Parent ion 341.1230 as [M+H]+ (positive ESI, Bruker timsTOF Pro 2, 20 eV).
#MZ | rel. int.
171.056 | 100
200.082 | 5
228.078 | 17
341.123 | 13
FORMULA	C15H15F3N4O2
FRAGMENTS	228.078 C12H10N3O2+; 200.082 C11H10N3O+
RDBE	9
SMILES	CN(CC(F)(F)F)C(=O)CNC(=O)c1c[nH]nc1-c1ccccc1
